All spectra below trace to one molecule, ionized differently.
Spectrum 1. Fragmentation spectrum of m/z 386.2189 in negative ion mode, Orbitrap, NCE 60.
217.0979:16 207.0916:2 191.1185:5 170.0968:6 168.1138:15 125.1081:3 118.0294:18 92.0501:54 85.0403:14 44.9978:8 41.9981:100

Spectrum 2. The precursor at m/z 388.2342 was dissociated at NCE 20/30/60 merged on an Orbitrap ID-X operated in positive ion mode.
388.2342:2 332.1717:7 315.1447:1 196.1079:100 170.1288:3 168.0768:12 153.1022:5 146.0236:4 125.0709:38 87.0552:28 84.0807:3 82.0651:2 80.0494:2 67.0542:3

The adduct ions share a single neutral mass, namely 387.2262 from 386.2189 as [M-H]-, 387.2269 from 388.2342 as [M+H]+.
1. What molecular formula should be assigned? C20H29N5O3
2. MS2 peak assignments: from the [M-H]- precursor, 217.0979 C12H13N2O2-; 168.1138 C8H14N3O-; 118.0294 C7H4NO-; 92.0501 C6H6N-; 41.9981 CNO-
3. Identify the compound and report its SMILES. CC(C)(C)NC(=O)c1cccc(NC(=O)N2CCC(N3CCNC3=O)CC2)c1
